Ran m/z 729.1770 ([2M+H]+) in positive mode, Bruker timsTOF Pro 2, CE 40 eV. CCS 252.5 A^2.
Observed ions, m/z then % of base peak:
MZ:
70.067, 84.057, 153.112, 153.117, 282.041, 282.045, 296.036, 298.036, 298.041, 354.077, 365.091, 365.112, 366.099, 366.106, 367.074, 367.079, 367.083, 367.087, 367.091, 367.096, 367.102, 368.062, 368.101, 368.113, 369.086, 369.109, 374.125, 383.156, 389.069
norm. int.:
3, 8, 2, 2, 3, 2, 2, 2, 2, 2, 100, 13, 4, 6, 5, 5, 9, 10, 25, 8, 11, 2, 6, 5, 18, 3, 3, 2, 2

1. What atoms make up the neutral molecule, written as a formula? C17H18Cl2N4O
2. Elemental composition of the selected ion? C34H37Cl4N8O2+
3. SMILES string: Cn1cnnc1C1CCCN1C(=O)C1CC1c1cc(Cl)cc(Cl)c1
